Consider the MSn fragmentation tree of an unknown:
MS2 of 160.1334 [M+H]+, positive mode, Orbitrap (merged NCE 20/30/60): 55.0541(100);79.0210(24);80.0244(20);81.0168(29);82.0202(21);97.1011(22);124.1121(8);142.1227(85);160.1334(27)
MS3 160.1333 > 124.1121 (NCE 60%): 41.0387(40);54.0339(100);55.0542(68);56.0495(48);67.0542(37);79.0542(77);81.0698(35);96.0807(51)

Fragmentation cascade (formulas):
C8H18NO2+ -(H4O2)-> C8H14N+
Question: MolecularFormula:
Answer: C8H17NO2
Question: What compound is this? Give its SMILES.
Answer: NCCCCCCCC(=O)O
Question: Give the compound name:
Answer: 8-Aminooctanoic acid
